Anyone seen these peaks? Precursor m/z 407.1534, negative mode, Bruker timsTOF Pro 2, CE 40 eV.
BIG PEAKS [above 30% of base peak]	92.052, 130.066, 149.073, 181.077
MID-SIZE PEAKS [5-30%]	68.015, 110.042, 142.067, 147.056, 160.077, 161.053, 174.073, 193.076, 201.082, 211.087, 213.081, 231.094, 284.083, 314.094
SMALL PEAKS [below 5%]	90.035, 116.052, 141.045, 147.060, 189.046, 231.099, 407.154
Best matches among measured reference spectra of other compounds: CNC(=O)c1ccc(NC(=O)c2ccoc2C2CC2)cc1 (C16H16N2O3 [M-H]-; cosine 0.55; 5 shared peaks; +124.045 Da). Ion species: [M-H]-. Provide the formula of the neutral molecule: C22H21FN4O3. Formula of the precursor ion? C22H20FN4O3-. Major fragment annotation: 231.094 C13H12FN2O-; 181.077 C12H9N2-; 147.056 C8H7N2O-. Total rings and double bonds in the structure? 14. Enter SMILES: O=C(CNC(=O)C1CCOC1c1cnn(-c2ccccc2F)c1)Nc1ccccc1.
